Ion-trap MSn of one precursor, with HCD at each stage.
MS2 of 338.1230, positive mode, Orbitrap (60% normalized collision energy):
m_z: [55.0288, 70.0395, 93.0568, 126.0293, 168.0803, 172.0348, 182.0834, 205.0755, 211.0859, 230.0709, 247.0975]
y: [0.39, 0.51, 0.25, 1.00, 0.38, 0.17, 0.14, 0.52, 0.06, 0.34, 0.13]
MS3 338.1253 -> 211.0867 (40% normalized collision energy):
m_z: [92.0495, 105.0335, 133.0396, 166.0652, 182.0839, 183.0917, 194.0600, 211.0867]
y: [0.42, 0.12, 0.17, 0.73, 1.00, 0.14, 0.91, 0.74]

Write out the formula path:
C17H16N5O3+ -(C4H5N3O2)-> C13H11N2O+
Adduct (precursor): [M+H]+. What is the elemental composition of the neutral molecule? C17H15N5O3. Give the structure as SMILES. C(=O)(Nc1ccccc1Nc1ccccc1)c1[nH]c(=O)[nH]c(=O)c1N. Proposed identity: 5-amino-2,6-dioxo-N-[2-(phenylamino)phenyl]-1,2,3,6-tetrahydropyrimidine-4-carboxamide.
